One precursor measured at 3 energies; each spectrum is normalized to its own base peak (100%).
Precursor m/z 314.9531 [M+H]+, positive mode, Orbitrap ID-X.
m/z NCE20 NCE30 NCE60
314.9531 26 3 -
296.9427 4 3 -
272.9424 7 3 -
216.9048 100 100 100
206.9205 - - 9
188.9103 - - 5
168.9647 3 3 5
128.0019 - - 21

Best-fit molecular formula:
C11H8BrClN2O2
Q: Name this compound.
5-bromo-2-chloro-N-(5-methyl-3-isoxazolyl)benzamide
Suggested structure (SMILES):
Cc1cc(NC(=O)c2cc(Br)ccc2Cl)no1
